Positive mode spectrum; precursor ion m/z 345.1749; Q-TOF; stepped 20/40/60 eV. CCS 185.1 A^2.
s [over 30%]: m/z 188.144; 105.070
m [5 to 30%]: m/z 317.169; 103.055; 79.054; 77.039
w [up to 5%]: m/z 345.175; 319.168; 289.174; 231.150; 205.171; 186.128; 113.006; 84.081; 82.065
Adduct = [M+H]+
Formula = C18H24N4OS
Groups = amide; tertiary amine; benzene ring; piperidine
Smiles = CCc1nnsc1C(=O)NC1CCN(Cc2cccc(C)c2)CC1
